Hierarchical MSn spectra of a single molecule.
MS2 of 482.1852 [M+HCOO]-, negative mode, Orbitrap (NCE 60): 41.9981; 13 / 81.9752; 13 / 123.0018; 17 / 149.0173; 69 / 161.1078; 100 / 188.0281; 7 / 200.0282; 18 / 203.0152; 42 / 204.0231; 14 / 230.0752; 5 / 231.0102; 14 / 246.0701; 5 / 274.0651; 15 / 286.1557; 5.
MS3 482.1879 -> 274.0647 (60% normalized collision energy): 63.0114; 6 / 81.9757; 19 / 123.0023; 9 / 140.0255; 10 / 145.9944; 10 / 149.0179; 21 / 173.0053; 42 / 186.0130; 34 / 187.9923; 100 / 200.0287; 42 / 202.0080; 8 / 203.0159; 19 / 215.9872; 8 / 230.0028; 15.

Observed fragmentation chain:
C24H28N5O4S- -(C11H16N2O2)-> C13H12N3O2S-
FORMULA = C23H27N5O2S
SMILES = CCCC(NC(=O)c1cnc2snc(C)c2c1)C(=O)Nc1cccc(N2CCCC2)c1
